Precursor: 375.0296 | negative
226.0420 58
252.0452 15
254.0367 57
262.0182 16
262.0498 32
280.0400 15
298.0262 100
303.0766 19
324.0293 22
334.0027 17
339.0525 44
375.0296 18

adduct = [M-H]-
neutral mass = 376.0381
formula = C18H14Cl2N2O3
precursor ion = C18H13Cl2N2O3-
class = Benzene and substituted derivatives / Benzoic acids and derivatives
smiles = Cc1noc(C)c1-c1cc(Cl)c(Nc2ccccc2C(=O)O)c(Cl)c1
name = FB23
instrument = Orbitrap ID-X
collision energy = NCE 30
